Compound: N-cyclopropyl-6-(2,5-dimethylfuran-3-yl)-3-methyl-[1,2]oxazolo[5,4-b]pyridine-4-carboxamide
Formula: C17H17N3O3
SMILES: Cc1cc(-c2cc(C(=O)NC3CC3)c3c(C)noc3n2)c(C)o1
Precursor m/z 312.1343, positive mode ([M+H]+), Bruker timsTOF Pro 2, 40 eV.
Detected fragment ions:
# > 30 %
170.061, 185.072 [C11H9N2O+], 186.069 [C10H8N3O+], 200.074, 213.067 [C12H9N2O2+], 214.071, 215.077, 227.080 [C13H11N2O2+], 228.083, 242.097, 243.098
